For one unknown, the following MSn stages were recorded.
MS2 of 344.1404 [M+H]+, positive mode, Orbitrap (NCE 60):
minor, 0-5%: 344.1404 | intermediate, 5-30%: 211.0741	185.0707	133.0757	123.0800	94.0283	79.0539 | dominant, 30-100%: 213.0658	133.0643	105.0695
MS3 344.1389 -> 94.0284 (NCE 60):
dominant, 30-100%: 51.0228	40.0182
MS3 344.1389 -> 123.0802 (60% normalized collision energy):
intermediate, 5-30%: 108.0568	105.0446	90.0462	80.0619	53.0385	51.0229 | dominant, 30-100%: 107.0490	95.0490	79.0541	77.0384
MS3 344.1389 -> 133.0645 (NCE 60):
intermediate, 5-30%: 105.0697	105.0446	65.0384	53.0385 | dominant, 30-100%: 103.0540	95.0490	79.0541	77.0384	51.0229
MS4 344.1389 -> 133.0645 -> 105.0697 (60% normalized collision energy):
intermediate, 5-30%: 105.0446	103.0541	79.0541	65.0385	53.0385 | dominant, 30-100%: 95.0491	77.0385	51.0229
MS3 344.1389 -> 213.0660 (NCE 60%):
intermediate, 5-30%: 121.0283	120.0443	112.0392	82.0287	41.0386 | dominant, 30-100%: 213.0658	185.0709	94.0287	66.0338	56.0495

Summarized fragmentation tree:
C21H18N3O2+ -(C12H9N3O)-> C9H9O+ -(CO)-> C8H9+
{"formula": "C21H17N3O2", "smiles": "n1c(-c2ccc(NC(=O)c3cc(C)cc(C)c3)cc2)oc2cccnc12"}
